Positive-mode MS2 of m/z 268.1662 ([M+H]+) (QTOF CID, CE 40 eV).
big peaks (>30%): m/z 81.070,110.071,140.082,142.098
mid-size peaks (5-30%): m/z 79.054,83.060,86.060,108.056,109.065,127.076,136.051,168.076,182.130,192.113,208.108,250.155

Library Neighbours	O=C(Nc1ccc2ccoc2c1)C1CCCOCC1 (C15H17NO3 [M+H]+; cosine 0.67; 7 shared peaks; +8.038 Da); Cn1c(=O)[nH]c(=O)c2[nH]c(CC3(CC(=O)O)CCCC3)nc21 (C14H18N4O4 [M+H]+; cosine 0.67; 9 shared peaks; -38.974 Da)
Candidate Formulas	C10H22FN3O4 (-1.9 ppm), C13H21N3O3 (+2.4 ppm), C11H23F2N3S (+3.2 ppm); 10 CHNOPSFCl formulas within 10 ppm
Formula	C13H21N3O3
Neutral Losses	H2O (water) to 250.155
Smiles	COCCn1cc(NC(=O)C2CCOC(C)C2)cn1
Name	N-[1-(2-methoxyethyl)-1H-pyrazol-4-yl]-2-methyloxane-4-carboxamide
